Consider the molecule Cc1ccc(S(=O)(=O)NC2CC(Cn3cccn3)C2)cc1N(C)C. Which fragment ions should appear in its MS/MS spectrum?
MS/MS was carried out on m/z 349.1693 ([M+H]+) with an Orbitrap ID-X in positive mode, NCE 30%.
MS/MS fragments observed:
67.0542:332[C5H7+] 69.0447:166[C3H5N2+] 81.0447:71[C4H5N2+] 134.0965:567[C9H12N+] 135.0917:999[C8H11N2+] 152.1070:87 281.1321:61[C14H21N2O2S+] 349.1687:121[C17H25N4O2S+]
